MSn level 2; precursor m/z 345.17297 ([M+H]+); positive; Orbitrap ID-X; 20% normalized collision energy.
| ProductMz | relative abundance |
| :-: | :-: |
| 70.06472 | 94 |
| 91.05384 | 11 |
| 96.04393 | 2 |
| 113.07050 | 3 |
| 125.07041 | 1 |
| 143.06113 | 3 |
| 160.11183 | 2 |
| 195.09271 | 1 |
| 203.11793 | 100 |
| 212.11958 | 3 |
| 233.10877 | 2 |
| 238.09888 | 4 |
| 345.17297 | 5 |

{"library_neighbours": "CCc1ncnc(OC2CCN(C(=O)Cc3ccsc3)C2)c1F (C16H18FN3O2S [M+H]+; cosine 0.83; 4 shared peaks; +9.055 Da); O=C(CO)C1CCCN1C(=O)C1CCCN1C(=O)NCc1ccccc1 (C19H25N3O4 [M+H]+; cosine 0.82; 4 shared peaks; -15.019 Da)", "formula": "C18H21FN4O2", "groups": "urea; benzene ring; pyrrolidine; pyrimidine; aryl fluoride", "name": "N-benzyl-3-[(6-ethyl-5-fluoropyrimidin-4-yl)oxy]pyrrolidine-1-carboxamide", "smiles": "CCc1ncnc(OC2CCN(C(=O)NCc3ccccc3)C2)c1F"}
